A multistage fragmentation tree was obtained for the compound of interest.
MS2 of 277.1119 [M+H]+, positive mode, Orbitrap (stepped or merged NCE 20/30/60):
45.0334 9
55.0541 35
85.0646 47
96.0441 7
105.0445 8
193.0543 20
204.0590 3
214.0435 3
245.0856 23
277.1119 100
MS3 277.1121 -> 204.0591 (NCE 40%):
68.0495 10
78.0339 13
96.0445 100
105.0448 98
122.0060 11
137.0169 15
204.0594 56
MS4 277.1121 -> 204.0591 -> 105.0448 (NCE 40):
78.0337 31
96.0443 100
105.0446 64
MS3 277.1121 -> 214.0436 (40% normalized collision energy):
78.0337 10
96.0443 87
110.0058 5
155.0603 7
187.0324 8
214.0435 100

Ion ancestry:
C13H17N4OS+ -(C3H7NO)-> C10H10N3S+
C13H17N4OS+ -(C2H9NO)-> C11H8N3S+
{"formula": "C13H16N4OS", "smiles": "COC1CC(N(C)c2nnc(-c3ccccn3)s2)C1"}
